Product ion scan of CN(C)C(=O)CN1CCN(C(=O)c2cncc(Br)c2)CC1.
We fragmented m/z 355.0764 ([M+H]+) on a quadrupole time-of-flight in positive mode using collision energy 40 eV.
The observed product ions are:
[
mz[98.0841]=8 "C5H10N2+"
mz[155.9446]=20 "C5H3BrN+"
mz[183.9394]=100 "C6H3BrNO+"
mz[202.0985]=5 "C11H12N3O+"
mz[226.9816]=50 "C8H8BrN2O+"
mz[252.9978]=45 "C10H10BrN2O+"
mz[282.0242]=72 "C11H13BrN3O+"
]
Collision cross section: 182.1
